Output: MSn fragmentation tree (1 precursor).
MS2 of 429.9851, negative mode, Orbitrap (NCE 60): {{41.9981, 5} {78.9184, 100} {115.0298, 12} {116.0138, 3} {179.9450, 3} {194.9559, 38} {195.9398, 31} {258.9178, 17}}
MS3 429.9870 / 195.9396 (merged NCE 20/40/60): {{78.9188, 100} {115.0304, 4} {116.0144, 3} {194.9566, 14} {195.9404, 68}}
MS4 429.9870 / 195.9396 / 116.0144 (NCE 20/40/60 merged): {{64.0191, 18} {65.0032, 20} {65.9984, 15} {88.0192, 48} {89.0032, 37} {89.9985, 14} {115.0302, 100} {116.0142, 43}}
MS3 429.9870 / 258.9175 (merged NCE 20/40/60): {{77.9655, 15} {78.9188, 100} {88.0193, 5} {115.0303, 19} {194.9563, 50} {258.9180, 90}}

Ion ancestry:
C18H13BrN3O3S-, minus C11H9NO gives C7H4BrN2O2S-
1. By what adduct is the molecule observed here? [M-H]-
2. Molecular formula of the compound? C18H14BrN3O3S
3. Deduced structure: c1c(Br)cc(S(=O)(=O)NC(=O)Cc2c[nH]c3c(C)cccc23)cc1C#N
